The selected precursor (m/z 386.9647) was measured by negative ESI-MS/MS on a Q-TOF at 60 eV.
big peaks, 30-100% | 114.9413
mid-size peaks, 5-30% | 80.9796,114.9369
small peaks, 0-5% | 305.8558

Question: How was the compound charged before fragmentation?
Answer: [M+HCOO]-
Question: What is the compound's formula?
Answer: C10H12Cl2N2O3S2
Question: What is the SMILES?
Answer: CNC(=O)C1CCN(S(=O)(=O)c2cc(Cl)sc2Cl)C1
